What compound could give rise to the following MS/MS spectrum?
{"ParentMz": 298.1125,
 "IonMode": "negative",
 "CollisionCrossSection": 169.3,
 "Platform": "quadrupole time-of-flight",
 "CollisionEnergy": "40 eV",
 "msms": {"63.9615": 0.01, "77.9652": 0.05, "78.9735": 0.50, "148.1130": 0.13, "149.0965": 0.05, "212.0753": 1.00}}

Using [M-H]-, the arithmetic 298.1125 + 1.0073 gives 299.1198 Da for M.
10 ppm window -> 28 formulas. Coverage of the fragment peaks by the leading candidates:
C13H19FN3O2P -0.4 ppm, 97%
C14H21NO4S +2.2 ppm, 100%
C9H22ClN5O2S +5.0 ppm, 90%
C8H22N5O3PS +5.6 ppm, 71%
Only C14H21NO4S explains m/z 77.9652, assigning it to NO2S-; C13H19FN3O2P does not.
Given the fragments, C14H21NO4S is the most plausible formula (+2.2 ppm; RDBE 5).
Given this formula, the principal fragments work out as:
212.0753 C10H14NO2S-, loss of C4H6O2
78.9735 HNO2S-, loss of C14H19O2
77.9652 NO2S-, loss of C14H20O2
Record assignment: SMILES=Cc1cc(C)c(C)c(S(=O)(=O)NCCCC(=O)O)c1C; formula=C14H21NO4S
